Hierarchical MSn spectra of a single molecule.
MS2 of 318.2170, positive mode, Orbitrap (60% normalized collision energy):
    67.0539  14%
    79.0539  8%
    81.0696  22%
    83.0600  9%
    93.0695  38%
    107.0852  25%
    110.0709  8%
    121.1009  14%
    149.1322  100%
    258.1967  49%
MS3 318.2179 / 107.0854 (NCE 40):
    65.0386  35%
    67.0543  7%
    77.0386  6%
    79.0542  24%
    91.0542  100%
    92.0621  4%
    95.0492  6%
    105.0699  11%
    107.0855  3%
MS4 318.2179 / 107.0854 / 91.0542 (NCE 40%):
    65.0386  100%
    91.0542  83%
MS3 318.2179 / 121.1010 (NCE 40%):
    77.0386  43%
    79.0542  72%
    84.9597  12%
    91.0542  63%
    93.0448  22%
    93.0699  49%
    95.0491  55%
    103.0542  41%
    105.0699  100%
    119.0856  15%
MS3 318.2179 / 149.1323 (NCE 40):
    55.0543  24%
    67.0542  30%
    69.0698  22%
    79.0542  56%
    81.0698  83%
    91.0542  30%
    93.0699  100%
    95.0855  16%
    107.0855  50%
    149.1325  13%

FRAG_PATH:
C18H28N3O2+, minus C10H17N3O2 gives C8H11+, minus CH4 gives C7H7+
C18H28N3O2+, minus C9H15N3O2 gives C9H13+
C18H28N3O2+, minus C7H11N3O2 gives C11H17+
Precursor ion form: [M+H]+. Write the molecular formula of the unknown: C18H27N3O2. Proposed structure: C1C2CC3CC(C2)CC1(CNC(CC1C=NC=N1)C(=O)OC)C3. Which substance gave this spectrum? M2 ion channel blocker.
